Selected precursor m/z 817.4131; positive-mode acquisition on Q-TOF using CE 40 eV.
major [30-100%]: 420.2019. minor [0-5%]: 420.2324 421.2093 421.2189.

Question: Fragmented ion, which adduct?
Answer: [2M+Na]+
Question: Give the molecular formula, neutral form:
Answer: C21H27N5O3
